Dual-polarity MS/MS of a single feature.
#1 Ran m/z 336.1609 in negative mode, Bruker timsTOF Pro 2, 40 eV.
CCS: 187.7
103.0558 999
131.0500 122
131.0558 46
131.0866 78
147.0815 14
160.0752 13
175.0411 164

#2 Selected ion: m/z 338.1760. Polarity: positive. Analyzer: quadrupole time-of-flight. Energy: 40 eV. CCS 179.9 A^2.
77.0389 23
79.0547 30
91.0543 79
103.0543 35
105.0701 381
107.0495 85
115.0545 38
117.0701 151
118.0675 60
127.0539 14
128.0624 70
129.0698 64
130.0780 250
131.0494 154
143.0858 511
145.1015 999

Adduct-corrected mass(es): 337.1682 from 336.1609 as [M-H]-; 337.1687 from 338.1760 as [M+H]+.
1. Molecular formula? C21H23NO3
2. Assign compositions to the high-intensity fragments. from the [M-H]- precursor, 175.0411 C10H7O3-; 131.0866 C10H11-; 131.0500 C9H7O-; 103.0558 C8H7-
3. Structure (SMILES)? Cc1cccc(CC2CN(C(=O)CC(C(=O)O)c3ccccc3)C2)c1
